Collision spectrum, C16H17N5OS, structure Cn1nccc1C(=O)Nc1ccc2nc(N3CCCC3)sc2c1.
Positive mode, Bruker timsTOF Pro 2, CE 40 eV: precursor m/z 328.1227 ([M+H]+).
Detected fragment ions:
   peak_mz       Int. assignment
--------------------------------
   83.0608          5    C4H7N2+
  109.0401          8   C5H5N2O+
  179.0273          2  C8H7N2OS+
  192.0227          4  C8H6N3OS+
  204.0228         20  C9H6N3OS+
  218.0748          6 C11H12N3S+
  219.0824          6
  221.0748          3
  244.0543          3 C12H10N3OS+
  246.0699        100 C12H12N3OS+
  274.0767          3 C12H12N5OS+
  286.0761         25 C13H12N5OS+
  326.1084          4
  328.1232         48 C16H18N5OS+
